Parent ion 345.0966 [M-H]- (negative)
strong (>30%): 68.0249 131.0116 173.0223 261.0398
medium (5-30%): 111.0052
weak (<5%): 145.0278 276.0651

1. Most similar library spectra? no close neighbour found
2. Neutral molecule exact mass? 346.1041
3. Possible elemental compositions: C17H13F3N4O (-0.8 ppm), C11H18ClF3N4O3 (+5.6 ppm), C10H18F3N4O4P (+6.1 ppm), C19H14N4O3 (-7.8 ppm), C18H22Cl2F2 (-8.0 ppm); 89 CHNOPSFCl formulas within 10 ppm
4. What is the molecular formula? C17H13F3N4O
5. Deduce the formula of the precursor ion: C17H12F3N4O-
6. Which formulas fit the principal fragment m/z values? 276.0651 C15H9F3NO-, 173.0223 C8H4F3O-, 131.0116 C6H2F3-, 111.0052 C6HF2-, 68.0249 C2H2N3-
7. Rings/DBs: 12
8. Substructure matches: amide, benzene ring, aryl fluoride
9. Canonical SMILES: O=C(NC(Cn1cncn1)c1ccccc1)c1cc(F)c(F)c(F)c1
10. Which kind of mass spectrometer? Bruker timsTOF Pro 2
11. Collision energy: 40 eV
12. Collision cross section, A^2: 185.1
